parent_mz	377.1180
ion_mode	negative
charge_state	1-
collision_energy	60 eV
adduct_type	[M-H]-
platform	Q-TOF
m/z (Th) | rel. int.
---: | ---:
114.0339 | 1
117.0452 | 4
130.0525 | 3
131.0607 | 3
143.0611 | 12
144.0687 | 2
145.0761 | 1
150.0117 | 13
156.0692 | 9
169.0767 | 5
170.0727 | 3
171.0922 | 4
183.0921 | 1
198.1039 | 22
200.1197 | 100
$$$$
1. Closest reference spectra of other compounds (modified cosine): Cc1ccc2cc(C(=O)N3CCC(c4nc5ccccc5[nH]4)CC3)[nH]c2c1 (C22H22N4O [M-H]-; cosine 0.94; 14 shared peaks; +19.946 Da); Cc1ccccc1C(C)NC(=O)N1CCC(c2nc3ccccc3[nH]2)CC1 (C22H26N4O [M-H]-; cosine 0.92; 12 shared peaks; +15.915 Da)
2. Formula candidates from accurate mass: C21H19ClN4O (+1.4 ppm), C11H20ClFN10S (-3.4 ppm), C12H23N6O4PS (+3.6 ppm), C11H14F4N10O (-9.4 ppm); 132 CHNOPSFCl formulas within 10 ppm
3. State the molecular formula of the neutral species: C21H19ClN4O
4. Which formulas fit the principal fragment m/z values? 200.1197 C12H14N3-; 198.1039 C12H12N3-; 171.0922 C11H11N2-; 169.0767 C11H9N2-; 156.0692 C10H8N2-; 150.0117 C8H5ClN-; 143.0611 C9H7N2-; 117.0452 C7H5N2-
5. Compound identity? 2-[1-(5-chloro-1H-indole-2-carbonyl)piperidin-4-yl]-1H-1,3-benzodiazole
6. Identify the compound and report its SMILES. O=C(c1cc2cc(Cl)ccc2[nH]1)N1CCC(c2nc3ccccc3[nH]2)CC1
